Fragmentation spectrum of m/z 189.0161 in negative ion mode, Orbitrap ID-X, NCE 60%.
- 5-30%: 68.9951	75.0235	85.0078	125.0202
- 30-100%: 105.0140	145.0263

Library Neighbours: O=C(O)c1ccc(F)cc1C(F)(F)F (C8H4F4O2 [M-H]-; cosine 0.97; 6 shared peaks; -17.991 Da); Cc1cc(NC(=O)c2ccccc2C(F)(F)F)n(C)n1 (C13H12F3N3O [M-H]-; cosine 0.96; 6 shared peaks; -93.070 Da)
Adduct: [M-H]-
Formula: C8H5F3O2
Fragments: 145.0263 C7H4F3-, 125.0202 C7H3F2-, 105.0140 C7H2F-, 85.0078 C7H-, 75.0235 C6H3-, 68.9951 CF3-
Smiles: O=C(O)c1cccc(C(F)(F)F)c1
Name: 3-(Trifluoromethyl)benzoic acid
